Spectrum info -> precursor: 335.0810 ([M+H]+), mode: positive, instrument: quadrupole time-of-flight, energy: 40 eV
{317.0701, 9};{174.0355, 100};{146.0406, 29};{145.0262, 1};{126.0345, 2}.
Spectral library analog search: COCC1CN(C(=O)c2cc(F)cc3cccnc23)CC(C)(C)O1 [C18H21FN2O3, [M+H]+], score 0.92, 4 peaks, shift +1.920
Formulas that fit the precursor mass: C17H10F4N2O (+2.4 ppm), C9H15ClN8O2S (+3.0 ppm), C7H11F5N8S (-3.1 ppm), C9H20FN2O6PS (-7.9 ppm); 98 CHNOPSFCl formulas within 10 ppm
What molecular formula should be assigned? C17H10F4N2O
Detected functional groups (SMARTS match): amide; benzene ring; pyridine; trifluoromethyl; aryl fluoride
Assigned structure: O=C(Nc1ccc(C(F)(F)F)cc1)c1cc(F)cc2cccnc12
